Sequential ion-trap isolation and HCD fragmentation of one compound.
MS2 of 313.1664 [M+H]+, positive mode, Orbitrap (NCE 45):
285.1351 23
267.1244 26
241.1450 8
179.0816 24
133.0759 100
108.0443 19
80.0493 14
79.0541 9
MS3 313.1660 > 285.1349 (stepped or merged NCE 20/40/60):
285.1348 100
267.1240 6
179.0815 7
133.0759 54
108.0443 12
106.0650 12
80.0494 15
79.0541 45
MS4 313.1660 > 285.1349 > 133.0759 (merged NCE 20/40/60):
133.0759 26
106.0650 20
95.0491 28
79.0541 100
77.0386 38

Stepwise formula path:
C17H21N4O2+ -(C2H4)-> C15H17N4O2+ -(C7H8N2O2)-> C8H9N2+
1. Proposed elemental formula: C17H20N4O2
2. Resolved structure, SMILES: n1ccc(CNC(=O)c2ncnc3c2CCCC3)cc1OCC
